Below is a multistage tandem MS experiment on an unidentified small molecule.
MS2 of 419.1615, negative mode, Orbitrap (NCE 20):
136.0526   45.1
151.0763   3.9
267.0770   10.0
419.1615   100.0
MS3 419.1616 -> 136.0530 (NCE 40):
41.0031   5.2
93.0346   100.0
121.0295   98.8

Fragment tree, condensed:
C24H23N2O5- -(C16H15N2O3)-> C8H8O2-
{"adduct": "[M-H]-", "formula": "C24H24N2O5", "smiles": "COc1ccc(CC(=O)Nc2ccc3c(c2)CN(C(=O)c2ccco2)CC3)cc1OC"}
